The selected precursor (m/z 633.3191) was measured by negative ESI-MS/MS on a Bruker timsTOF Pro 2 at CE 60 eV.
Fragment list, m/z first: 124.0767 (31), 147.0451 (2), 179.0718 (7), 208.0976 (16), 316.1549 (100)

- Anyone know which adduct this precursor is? [2M-H]-
- So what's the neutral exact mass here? 317.1627
- Molecular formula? C18H23NO4
- Write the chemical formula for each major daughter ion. 316.1549 C18H22NO4-, 208.0976 C11H14NO3-, 179.0718 C10H11O3-, 124.0767 C7H10NO-
- Which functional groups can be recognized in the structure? carboxylic acid, amide, methoxy, benzene ring
- SMILES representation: COc1ccccc1CC(CNC(=O)C1CC=CCC1)C(=O)O
